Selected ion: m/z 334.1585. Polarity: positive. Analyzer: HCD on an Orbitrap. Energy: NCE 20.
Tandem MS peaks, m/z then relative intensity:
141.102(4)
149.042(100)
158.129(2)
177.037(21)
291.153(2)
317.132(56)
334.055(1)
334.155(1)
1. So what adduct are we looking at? [M+H]+
2. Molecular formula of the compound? C17H23N3O2S
3. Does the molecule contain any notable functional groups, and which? amide; urea; thioether; benzene ring; piperidine
4. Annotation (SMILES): NC(=O)NCC1CCCN(C(=O)C2CCSc3ccccc32)C1
